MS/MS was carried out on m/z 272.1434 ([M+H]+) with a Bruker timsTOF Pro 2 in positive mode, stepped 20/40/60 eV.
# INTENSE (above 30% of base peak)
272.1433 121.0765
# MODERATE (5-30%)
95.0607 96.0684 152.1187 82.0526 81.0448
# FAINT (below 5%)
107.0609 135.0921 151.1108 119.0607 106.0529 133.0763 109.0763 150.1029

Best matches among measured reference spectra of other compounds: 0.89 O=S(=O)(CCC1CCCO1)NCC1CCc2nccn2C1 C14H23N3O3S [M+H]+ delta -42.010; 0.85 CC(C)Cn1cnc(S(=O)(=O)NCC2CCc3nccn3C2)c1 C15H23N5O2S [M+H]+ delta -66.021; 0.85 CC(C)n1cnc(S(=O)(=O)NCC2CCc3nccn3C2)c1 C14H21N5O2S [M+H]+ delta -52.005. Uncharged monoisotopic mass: 271.1354. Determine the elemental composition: C12H21N3O2S. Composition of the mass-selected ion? C12H22N3O2S+. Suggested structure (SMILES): C1Cc2nccn2CC1CNS(=O)(=O)CCCC.
